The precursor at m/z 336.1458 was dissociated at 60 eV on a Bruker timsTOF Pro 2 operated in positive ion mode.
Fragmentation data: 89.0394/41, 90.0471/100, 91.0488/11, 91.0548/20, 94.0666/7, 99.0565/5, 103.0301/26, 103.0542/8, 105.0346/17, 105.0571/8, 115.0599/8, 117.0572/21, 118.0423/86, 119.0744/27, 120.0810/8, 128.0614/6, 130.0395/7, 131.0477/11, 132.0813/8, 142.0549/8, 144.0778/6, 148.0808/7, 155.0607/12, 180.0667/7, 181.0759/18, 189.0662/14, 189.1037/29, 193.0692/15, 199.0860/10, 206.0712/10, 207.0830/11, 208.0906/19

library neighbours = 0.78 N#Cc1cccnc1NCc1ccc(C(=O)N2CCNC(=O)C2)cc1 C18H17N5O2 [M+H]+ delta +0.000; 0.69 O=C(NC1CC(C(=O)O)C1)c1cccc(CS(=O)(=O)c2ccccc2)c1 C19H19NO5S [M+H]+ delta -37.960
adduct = [M+H]+
neutral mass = 335.1382
formula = C18H17N5O2
fragments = 189.1037 C11H13N2O+; 119.0744 C8H9N+; 103.0301 C6H3N2+; 90.0471 C7H6+; 89.0394 C7H5+
rdbe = 13
groups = amide, lactam, nitrile, benzene ring, pyridine, piperazine
name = 2-({[4-(3-oxopiperazine-1-carbonyl)phenyl]methyl}amino)pyridine-4-carbonitrile
smiles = N#Cc1ccnc(NCc2ccc(C(=O)N3CCNC(=O)C3)cc2)c1
